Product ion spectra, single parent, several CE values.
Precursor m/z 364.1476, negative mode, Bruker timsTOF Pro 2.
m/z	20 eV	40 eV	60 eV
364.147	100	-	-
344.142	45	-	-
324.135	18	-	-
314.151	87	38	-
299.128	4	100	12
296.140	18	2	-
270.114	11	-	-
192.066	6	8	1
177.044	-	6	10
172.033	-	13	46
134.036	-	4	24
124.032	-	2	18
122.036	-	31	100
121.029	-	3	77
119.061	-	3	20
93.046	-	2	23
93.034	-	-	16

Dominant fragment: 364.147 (C18H20F2N3O3-) at low energy, 122.036 (C5H4N3O-) at high energy.
Q: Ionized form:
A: [M-H]-
Q: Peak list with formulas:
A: 344.142 C18H19FN3O3-, 324.135 C18H18N3O3-, 314.151 C17H20N3O3-, 299.128 C16H17N3O3-, 296.140 C17H18N3O2-, 134.036 C6H4N3O-, 122.036 C5H4N3O-, 121.029 C7H5O2-
Q: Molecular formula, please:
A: C18H21F2N3O3
Q: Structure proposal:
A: COc1ccc(CCNC(=O)C2CCCc3[nH]ncc32)cc1OC(F)F
